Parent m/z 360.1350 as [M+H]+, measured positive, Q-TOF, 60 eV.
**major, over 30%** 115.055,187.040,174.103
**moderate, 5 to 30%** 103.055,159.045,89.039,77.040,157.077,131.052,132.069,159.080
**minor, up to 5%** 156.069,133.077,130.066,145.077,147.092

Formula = C21H17N3O3
Smiles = C(=O)(Nc1cc(-c2ncc[nH]2)ccc1C)c1c(C)c2ccccc2oc1=O
